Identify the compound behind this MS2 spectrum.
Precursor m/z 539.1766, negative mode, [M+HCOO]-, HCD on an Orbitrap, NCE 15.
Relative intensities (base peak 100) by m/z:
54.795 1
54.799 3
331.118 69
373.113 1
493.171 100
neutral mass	494.1788
precursor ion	C25H31O13-
fragments	493.171 C24H29O11-, 331.118 C18H19O6-
neutral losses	CH2O2 (formic acid from the adduct) to 493.171
formula	C24H30O11
rdbe	10
class	Lipids and lipid-like molecules / Prenol lipids
groups	ester, ketone, phenol, alcohol, glycoside, benzene ring
smiles	CC1C(=O)CC2C(C(=O)OCCc3ccc(O)cc3)=COC(OC3OC(CO)C(O)C(O)C3O)C12
name	Syringopicroside
main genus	Syringa
